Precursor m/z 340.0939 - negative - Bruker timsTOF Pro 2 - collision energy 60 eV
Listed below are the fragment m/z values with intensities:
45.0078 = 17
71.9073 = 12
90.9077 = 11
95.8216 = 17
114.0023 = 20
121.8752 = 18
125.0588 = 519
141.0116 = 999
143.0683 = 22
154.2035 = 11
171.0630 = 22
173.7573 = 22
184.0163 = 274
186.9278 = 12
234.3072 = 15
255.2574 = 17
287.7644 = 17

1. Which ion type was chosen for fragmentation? [M-H]-
2. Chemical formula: C16H20ClNO5
3. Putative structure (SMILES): COc1cc(C(=O)NCC(C(=O)O)C2CCOCC2)ccc1Cl
